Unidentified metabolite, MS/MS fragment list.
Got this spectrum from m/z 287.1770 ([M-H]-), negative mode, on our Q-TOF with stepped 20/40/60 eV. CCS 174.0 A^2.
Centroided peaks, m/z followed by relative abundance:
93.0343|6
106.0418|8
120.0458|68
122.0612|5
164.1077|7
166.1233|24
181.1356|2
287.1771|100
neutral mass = 288.1838
formula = C17H24N2O2
rdbe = 7
groups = amide, phenol, secondary amine, benzene ring
smiles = O=C(NCC1CC1)C1(NCc2cccc(O)c2)CCCC1
